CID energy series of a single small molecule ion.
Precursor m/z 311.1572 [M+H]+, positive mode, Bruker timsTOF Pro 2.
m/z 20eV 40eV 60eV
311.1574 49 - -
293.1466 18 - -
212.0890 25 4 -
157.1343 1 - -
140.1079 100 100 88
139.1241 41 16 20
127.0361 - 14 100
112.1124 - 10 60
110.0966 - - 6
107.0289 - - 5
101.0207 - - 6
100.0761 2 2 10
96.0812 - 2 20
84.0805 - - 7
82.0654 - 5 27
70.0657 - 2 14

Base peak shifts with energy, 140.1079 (C8H14NO+) first, then 127.0361 (C7H5F2+) at the top of the ramp.
Question: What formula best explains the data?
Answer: C16H20F2N2O2
Question: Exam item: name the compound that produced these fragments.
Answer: 2-(2,3-difluorophenyl)-N-[2-(2-oxopiperidin-1-yl)propyl]acetamide
Question: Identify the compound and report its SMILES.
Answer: CC(CNC(=O)Cc1cccc(F)c1F)N1CCCCC1=O
